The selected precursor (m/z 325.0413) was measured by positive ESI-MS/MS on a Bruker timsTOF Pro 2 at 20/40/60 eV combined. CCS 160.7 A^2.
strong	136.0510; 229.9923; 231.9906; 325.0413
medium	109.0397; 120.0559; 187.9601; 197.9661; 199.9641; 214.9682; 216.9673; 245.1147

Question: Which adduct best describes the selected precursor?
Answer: [M+H]+
Question: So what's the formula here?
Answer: C11H13BrN6O
Question: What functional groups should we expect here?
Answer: methoxy, aniline nitrogen, pyrrolidine, pyrimidine, aryl bromide
Question: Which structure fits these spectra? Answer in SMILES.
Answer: COC1CC(c2ncn[nH]2)N(c2ncncc2Br)C1
Question: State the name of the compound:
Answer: 5-bromo-4-[(2S,4R)-4-methoxy-2-(1H-1,2,4-triazol-5-yl)pyrrolidin-1-yl]pyrimidine
